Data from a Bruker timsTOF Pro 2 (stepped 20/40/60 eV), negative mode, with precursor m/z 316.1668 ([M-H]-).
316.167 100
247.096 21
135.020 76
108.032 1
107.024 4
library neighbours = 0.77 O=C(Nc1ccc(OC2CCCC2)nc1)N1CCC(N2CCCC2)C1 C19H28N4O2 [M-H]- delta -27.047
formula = C17H23N3O3
precursor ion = C17H22N3O3-
fragments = 247.096 C12H13N3O3-; 135.020 C6H3N2O2-; 107.024 C5H3N2O-
smiles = CC1CC(=O)NC(C(=O)Nc2ccc(OC3CCCC3)nc2)C1
